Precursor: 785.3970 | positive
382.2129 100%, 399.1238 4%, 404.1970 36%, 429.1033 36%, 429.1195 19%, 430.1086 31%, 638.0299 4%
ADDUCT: [2M+Na]+
FORMULA: C22H27N3O3
INSTRUMENT: Bruker timsTOF Pro 2
COLLISION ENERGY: 20 eV
CCS: 271.7
